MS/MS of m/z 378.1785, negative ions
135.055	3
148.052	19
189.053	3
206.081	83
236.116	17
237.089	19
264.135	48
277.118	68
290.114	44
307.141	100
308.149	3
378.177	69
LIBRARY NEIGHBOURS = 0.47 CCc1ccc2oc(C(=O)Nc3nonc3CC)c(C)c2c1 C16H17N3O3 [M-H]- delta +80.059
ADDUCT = [M-H]-
FORMULA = C17H25N5O5
SMILES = CCNC(=O)NC(=O)Cn1nc2c(cc1=O)CN(C(=O)OC(C)(C)C)CC2
INSTRUMENT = Bruker timsTOF Pro 2
COLLISION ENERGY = 20 eV
CCS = 204.4
